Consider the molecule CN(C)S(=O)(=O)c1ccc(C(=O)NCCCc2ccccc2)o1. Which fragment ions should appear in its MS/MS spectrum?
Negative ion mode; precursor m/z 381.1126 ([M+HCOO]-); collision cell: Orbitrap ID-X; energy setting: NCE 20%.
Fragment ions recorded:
44.9979 : 100
335.1082 : 55 C16H19N2O4S-
174.0232 : 30 C6H8NO3S-
110.0612 : 12 C6H8NO-
158.9998 : 6 C5H5NO3S-
142.0510 : 4
